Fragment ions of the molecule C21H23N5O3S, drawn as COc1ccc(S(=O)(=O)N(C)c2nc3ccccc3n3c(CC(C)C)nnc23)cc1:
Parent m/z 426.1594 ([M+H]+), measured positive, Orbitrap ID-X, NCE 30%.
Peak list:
s 30-100%: m/z 171.011 / 255.148
m 5-30%: m/z 123.044 / 135.055 / 213.101 / 254.140 / 426.159
w 0-5%: m/z 125.060
